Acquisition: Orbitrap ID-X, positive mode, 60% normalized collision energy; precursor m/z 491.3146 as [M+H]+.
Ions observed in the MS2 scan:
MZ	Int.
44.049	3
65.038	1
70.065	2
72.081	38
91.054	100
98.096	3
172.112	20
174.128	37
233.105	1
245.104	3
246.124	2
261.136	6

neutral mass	490.3056
fragments	261.136 C13H17N4O2+, 174.128 C12H16N+, 172.112 C12H14N+, 91.054 C7H7+, 72.081 C4H10N+
diagnostic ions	91.054 = benzyl/tropylium
formula	C28H38N6O2
groups	methoxy; tertiary amine; aniline nitrogen; benzene ring; piperidine; pyrimidine
smiles	COc1cc2nc(N3CCCN(C)CC3)nc(NC3CCN(Cc4ccccc4)CC3)c2cc1OC
